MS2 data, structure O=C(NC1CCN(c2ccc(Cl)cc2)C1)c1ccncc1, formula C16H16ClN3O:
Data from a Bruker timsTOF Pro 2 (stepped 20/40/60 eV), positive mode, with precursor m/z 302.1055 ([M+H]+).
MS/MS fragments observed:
78.0338:22 80.0497:31 106.0292:23 110.9998:24 117.0577:9 123.0556:26 130.0651:8 138.0109:26 140.0267:15 143.0737:14 144.0809:8 145.0866:7 178.0421:25 180.0580:50 223.0640:28 302.1057:100
CCS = 172.2
